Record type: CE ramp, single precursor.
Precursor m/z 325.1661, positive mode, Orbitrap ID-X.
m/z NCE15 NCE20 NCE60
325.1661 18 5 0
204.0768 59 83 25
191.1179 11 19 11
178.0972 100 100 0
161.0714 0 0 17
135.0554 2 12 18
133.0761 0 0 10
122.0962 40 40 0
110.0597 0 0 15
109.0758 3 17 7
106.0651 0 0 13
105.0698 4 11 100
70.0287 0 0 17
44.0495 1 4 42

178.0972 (C9H12N3O+) rules the low-energy spectrum, and 105.0698 (C8H9+) rules the high-energy one.
- How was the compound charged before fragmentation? [M+H]+
- Major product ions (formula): 204.0768 C10H10N3O2+; 191.1179 C11H15N2O+; 178.0972 C9H12N3O+; 161.0714 C9H9N2O+; 135.0554 C7H7N2O+; 133.0761 C8H9N2+; 122.0962 C8H12N+; 105.0698 C8H9+
- Molecular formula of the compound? C18H20N4O2
- Inferred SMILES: O=C(NCCc1ccccc1)NCCn1cc(-c2ccco2)cn1
